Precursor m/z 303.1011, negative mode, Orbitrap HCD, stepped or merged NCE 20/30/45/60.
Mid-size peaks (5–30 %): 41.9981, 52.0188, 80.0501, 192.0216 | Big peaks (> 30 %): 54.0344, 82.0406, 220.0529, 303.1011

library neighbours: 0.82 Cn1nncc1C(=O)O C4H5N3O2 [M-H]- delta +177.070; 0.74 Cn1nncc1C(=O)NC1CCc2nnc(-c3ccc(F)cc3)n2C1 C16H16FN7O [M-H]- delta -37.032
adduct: [M-H]-
neutral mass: 304.1091
formula: C15H17ClN4O
fragments: 220.0529 C12H11ClNO-, 192.0216 C10H7ClNO-, 82.0406 C3H4N3-, 80.0501 C5H6N-, 41.9981 CNO-
rdbe: 9
groups: amide; benzene ring; aryl chloride
smiles: Cn1nncc1C(=O)NC(c1ccc(Cl)cc1)C1CCC1
